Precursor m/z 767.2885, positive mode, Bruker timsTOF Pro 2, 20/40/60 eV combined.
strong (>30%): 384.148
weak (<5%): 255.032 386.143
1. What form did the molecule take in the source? [2M+H]+
2. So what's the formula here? C21H22ClN3O2
3. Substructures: amide, alcohol, benzene ring, piperidine, imidazole, aryl chloride
4. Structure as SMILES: CC1(C)CN(C(=O)c2ccc3ncn(-c4ccc(Cl)cc4)c3c2)CCC1O
